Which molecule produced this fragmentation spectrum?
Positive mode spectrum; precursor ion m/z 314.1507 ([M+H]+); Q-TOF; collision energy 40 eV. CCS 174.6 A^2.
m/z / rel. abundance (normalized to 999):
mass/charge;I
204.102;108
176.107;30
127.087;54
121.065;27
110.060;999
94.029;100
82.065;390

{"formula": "C17H19N3O3", "smiles": "O=C(NC1CC(=O)N(CCOc2ccccc2)C1)c1ccc[nH]1", "name": "N-[5-oxo-1-(2-phenoxyethyl)pyrrolidin-3-yl]-1H-pyrrole-2-carboxamide"}
